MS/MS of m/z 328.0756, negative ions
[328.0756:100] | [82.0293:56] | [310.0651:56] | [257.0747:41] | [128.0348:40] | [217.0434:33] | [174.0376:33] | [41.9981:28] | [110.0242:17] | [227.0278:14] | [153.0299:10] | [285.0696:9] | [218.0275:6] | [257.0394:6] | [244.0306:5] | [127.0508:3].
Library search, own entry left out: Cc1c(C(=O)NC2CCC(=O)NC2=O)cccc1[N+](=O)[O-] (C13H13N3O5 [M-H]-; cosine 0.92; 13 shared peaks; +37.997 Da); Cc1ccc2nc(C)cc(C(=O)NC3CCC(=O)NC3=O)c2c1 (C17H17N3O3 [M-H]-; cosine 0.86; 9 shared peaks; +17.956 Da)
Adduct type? [M-H]-
Empirical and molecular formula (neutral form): C16H15N3O3S
Label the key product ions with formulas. 310.0651 C16H12N3O2S-; 257.0747 C14H13N2OS-; 227.0278 C12H7N2OS-; 217.0434 C11H9N2OS-; 174.0376 C10H8NS-; 110.0242 C5H4NO2-; 82.0293 C4H4NO-; 41.9981 CNO-
Which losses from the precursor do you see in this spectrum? H2O (water) to 310.0651
Suggested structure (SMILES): c1ccsc1-c1ccc(C(=O)NC2CCC(=O)NC2=O)c(C)n1
Identified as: N-(2,6-dioxopiperidin-3-yl)-2-methyl-6-(thiophen-2-yl)pyridine-3-carboxamide
Instrument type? Orbitrap ID-X
Energy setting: 30% (normalized)
